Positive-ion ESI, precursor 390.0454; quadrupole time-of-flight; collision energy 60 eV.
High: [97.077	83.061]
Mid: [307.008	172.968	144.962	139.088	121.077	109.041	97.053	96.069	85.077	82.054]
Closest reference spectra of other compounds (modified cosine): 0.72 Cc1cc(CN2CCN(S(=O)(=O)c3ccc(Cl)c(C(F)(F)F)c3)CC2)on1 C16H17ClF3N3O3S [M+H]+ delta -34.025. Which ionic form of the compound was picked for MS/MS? [M+H]+. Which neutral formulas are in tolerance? C17H10F2N3O4P (+1.1 ppm), C15H17Cl2N3O3S (+3.5 ppm), C21H6F3N3O2 (-7.9 ppm); 196 CHNOPSFCl formulas within 10 ppm. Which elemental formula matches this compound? C15H17Cl2N3O3S. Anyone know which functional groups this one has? tertiary amine; sulfonamide; benzene ring; piperazine; aryl chloride. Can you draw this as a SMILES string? Cc1cc(CN2CCN(S(=O)(=O)c3ccc(Cl)c(Cl)c3)CC2)no1.
